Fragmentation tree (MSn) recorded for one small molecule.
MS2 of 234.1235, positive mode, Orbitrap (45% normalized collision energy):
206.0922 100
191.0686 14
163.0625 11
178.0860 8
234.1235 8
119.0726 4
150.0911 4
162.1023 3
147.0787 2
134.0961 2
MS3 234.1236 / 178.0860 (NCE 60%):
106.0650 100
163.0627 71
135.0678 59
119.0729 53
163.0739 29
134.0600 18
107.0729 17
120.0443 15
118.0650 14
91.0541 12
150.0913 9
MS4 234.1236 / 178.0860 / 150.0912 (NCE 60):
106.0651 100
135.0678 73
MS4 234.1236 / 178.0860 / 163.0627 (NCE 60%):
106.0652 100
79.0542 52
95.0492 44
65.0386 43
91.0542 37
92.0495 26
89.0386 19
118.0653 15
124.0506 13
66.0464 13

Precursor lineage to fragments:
C12H16N3O2+, minus C2H4N2 gives C10H12NO2+, minus CO gives C9H12NO+
C12H16N3O2+, minus C2H4N2 gives C10H12NO2+, minus CH3 gives C9H9NO2+
Q: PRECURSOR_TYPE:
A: [M+H]+
Q: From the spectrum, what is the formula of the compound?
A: C12H15N3O2
Q: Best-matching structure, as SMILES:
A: c12nc(CC)cc(C(=O)O)c1c(C)nn2CC
